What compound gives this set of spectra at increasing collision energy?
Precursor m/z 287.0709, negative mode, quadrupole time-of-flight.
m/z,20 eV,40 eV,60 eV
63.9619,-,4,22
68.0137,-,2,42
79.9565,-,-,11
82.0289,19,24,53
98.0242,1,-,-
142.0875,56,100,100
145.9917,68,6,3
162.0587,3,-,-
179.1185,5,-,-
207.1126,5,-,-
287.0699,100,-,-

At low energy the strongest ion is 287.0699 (C11H15N2O5S-), but at high energy 142.0875 (C7H12NO2-) outgrows it.
- Adduct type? [M-H]-
- Determine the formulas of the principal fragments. 145.9917 C4H4NO3S-; 142.0875 C7H12NO2-; 82.0289 C4H4NO-; 79.9565 O3S-; 68.0137 C3H2NO-; 63.9619 O2S-
- What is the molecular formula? C11H16N2O5S
- Structure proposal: CC1CCCN(S(=O)(=O)Cc2ccon2)C1C(=O)O
- Name: 3-methyl-1-[(1,2-oxazol-3-yl)methanesulfonyl]piperidine-2-carboxylic acid
